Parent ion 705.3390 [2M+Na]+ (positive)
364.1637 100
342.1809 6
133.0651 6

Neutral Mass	341.1739
Formula	C19H23N3O3
Groups	amide, benzene ring, piperidine
Smiles	Cc1cc(C(=O)N2CCCC(NC(=O)c3c(C)cccc3C)C2)on1
Instrument	Bruker timsTOF Pro 2
Collision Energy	stepped 20/40/60 eV
Ccs	264.8
